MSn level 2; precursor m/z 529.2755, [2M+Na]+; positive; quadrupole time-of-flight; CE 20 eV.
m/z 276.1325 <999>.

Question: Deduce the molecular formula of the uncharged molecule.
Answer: C12H19N3O3
Question: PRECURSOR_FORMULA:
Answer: C24H38N6NaO6+
Question: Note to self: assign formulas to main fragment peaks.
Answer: 276.1325 C12H19N3NaO3+
